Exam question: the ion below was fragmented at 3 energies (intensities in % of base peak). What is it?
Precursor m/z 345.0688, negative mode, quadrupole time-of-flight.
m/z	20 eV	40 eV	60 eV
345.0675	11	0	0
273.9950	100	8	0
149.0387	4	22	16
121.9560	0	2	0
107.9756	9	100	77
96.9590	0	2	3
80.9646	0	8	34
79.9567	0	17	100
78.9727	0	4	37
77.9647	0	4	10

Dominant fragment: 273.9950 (C10H9ClNO4S-) at low energy, 79.9567 (O3S-) at high energy.
- Precursor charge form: [M-H]-
- Annotated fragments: 273.9950 C10H9ClNO4S-, 149.0387 C4H9N2O2S-, 79.9567 O3S-, 77.9647 NO2S-
- Molecular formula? C14H19ClN2O4S
- Assigned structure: O=C(O)C(CNS(=O)(=O)N1CCCC1)Cc1ccccc1Cl
